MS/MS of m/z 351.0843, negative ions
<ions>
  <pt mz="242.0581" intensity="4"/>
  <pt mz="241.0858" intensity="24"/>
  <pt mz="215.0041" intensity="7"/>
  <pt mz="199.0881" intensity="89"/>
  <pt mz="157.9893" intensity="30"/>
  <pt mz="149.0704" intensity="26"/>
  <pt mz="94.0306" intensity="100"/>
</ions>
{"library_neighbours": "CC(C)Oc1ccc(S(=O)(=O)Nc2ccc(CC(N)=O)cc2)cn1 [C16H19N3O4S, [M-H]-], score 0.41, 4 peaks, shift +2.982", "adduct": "[M-H]-", "candidate_formulas": "C16H20N2O3S2 (+0.1 ppm), C11H24Cl2FN2O3P (+8.6 ppm), C11H18FN4O6P (-9.2 ppm); 117 CHNOPSFCl formulas within 10 ppm", "formula": "C16H20N2O3S2", "precursor_ion": "C16H19N2O3S2-", "smiles": "CCNS(=O)(=O)C1CCN(C(=O)Cc2csc3ccccc23)C1", "instrument": "Bruker timsTOF Pro 2", "collision_energy": "40 eV", "ccs": "201.5"}
